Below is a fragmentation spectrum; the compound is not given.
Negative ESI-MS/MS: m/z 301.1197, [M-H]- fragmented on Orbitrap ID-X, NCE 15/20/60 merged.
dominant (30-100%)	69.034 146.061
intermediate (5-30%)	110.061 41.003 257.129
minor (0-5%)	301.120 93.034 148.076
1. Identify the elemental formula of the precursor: C16H17N2O4-
2. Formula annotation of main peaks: 257.129 C15H17N2O2-; 146.061 C9H8NO-; 110.061 C6H8NO-; 41.003 C2HO-
3. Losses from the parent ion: CO2 (carbon dioxide) to 257.129
4. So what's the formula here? C16H18N2O4
5. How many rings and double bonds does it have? 9
6. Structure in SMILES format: Cc1noc(C)c1CN1CCOc2ccccc2C1C(=O)O
